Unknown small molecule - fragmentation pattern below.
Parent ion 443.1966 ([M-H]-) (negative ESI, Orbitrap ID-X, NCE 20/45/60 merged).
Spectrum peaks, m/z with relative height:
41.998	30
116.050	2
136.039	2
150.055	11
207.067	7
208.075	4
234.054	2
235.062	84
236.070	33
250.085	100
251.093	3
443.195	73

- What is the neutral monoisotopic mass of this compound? 444.2049
- formula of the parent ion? C27H27N2O4-
- Annotated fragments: 251.093 C16H13NO2-, 250.085 C16H12NO2-, 150.055 C8H8NO2-, 41.998 CNO-
- What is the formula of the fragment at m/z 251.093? C16H13NO2-
- Fragment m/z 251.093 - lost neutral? C11H14NO2
- Which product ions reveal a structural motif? 41.998 = cyanate
- What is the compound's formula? C27H28N2O4
- Hydrogen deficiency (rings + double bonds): 15
- What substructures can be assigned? amide; methoxy; benzene ring; indole
- What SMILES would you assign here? CCOc1ccc(C(CNC(=O)c2ccccc2OC)c2c[nH]c3ccccc23)cc1OC
